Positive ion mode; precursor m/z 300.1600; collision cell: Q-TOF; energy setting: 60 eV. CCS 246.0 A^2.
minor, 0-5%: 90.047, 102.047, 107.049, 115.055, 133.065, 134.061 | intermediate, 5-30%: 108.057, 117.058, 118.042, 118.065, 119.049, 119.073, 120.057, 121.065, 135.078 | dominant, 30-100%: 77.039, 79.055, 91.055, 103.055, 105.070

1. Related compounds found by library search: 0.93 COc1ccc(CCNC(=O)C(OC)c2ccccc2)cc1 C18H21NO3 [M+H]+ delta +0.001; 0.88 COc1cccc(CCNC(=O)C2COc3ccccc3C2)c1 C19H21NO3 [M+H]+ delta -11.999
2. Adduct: [M+H]+
3. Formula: C18H21NO3
4. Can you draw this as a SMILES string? N(CCc1ccccc1OC)C(=O)C(OC)c1ccccc1
